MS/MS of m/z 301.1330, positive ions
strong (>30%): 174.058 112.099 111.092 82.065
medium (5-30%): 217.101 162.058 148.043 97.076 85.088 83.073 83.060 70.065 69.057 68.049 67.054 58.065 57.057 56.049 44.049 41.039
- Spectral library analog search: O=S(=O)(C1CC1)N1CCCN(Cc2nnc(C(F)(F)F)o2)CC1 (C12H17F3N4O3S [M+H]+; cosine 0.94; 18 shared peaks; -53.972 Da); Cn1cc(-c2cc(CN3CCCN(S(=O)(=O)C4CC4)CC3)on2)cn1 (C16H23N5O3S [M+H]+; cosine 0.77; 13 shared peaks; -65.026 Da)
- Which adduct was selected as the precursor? [M+H]+
- Exact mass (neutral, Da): 300.1256
- Best-fit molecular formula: C12H20N4O3S
- Elemental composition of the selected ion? C12H21N4O3S+
- Does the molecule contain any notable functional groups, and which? tertiary amine, sulfonamide
- Structure, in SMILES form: Cc1nc(CN2CCCN(S(=O)(=O)C3CC3)CC2)no1
- Which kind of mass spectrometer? Orbitrap ID-X
- CE: 60% (normalized)
